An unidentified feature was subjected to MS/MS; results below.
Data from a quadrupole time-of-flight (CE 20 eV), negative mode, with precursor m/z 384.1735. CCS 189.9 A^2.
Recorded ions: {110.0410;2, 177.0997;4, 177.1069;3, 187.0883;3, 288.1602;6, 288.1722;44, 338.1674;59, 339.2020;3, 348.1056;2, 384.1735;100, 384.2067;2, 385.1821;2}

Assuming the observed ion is [M+HCOO]-, M is 384.1735 - 44.9982 = 339.1753 Da.
Taking C17H23F2N3O2 from the 31 candidates at 10 ppm (-1.6 ppm error, RDBE 7).
Given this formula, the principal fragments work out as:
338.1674 C17H22F2N3O2-, loss of formic acid from the adduct (CH2O2)
288.1722 C16H22N3O2-, loss of C2H2F2O2
Compound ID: 1-{1-[2-(difluoromethoxy)phenyl]pyrrolidin-3-yl}-3-(1-methylcyclobutyl)urea; molecular formula C17H23F2N3O2; SMILES CC1(NC(=O)NC2CCN(c3ccccc3OC(F)F)C2)CCC1
